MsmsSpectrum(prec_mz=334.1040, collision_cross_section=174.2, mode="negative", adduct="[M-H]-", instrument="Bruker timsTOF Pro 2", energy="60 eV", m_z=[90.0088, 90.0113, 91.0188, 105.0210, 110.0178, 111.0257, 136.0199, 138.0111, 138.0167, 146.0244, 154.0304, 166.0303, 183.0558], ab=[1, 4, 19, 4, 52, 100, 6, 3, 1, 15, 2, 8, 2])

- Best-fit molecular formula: C16H18FN3O2S
- Groups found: amide, phenol, aniline nitrogen, benzene ring, pyrrolidine, thiazole, aryl fluoride
- Propose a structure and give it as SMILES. O=C(NCCc1csc(N2CCCC2)n1)c1ccc(O)cc1F
